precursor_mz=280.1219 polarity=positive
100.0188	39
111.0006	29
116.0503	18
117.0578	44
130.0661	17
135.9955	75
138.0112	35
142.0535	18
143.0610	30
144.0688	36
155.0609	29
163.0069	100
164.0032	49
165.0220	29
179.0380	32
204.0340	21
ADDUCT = [M+H]+
NEUTRAL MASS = 279.1138
CANDIDATE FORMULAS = C7H17F4N5S (+1.9 ppm), C14H18ClN3O (+2.8 ppm), C6H16F3N5O4 (-2.9 ppm), C12H23ClNO2P (-3.1 ppm); 23 CHNOPSFCl formulas within 10 ppm
FORMULA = C14H18ClN3O
SMILES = CC(O)CN1CCN(c2cc(Cl)ccc2C#N)CC1
INSTRUMENT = Bruker timsTOF Pro 2
COLLISION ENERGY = 60 eV
CCS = 167.4
